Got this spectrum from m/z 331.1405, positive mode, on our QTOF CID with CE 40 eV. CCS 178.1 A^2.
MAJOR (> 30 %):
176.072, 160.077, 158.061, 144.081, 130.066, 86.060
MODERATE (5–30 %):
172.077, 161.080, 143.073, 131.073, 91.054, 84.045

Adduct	[M+H]+
Formula	C16H18N4O4
Smiles	Cc1cccc(-n2cc(C(=O)N3CCOCC3CC(=O)O)nn2)c1
Name	2-{4-[1-(3-methylphenyl)-1H-1,2,3-triazole-4-carbonyl]morpholin-3-yl}acetic acid
